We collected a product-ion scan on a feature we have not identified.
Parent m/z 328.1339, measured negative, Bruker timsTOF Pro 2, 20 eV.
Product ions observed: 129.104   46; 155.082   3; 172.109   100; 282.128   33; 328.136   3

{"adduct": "[M+HCOO]-", "formula": "C13H21N3O2S", "groups": "amide, urea, thiophene", "smiles": "CC(C)C(=O)NCCNC(=O)NCCc1cccs1", "name": "2-methyl-N-[2-({[2-(thiophen-2-yl)ethyl]carbamoyl}amino)ethyl]propanamide"}
